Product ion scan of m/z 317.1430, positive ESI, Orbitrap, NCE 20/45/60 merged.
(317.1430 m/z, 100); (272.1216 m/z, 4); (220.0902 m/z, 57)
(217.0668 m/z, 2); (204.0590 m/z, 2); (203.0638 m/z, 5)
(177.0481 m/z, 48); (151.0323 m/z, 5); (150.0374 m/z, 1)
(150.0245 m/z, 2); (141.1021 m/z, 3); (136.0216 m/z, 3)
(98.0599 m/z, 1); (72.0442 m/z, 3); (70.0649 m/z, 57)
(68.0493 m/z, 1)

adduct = [M+H]+
neutral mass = 316.1358
formula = C16H20N4OS
precursor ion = C16H21N4OS+
rdbe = 9
smiles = O=C1NCCCC1N1CCN(c2nsc3ccccc23)CC1
